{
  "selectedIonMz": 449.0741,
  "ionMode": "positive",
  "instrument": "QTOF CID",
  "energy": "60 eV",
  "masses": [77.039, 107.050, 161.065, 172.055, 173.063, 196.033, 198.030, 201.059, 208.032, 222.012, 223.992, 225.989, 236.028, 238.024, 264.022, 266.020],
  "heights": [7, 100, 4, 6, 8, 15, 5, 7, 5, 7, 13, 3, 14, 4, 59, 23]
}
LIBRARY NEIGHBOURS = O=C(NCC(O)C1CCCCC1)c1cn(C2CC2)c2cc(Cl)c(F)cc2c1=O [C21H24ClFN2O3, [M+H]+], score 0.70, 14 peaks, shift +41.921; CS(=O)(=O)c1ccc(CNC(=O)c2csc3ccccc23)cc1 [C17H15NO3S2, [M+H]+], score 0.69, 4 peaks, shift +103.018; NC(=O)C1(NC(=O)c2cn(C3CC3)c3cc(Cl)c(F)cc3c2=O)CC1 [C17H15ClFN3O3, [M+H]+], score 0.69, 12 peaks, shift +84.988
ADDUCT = [M+H]+
CANDIDATE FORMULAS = C21H18ClFN2O4S (+1.9 ppm), C22H16F3O5P (-4.3 ppm), C11H20ClF3N2O11 (-8.8 ppm), C21H21ClF4S2 (-9.2 ppm); 397 CHNOPSFCl formulas within 10 ppm
FORMULA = C21H18ClFN2O4S
FRAGMENTS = 264.022 C13H8ClFNO2+; 236.028 C12H8ClFNO+; 222.012 C11H6ClFNO+; 196.033 C10H8ClFN+; 77.039 C6H5+
SMILES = CS(=O)(=O)c1ccc(CNC(=O)c2cn(C3CC3)c3cc(Cl)c(F)cc3c2=O)cc1
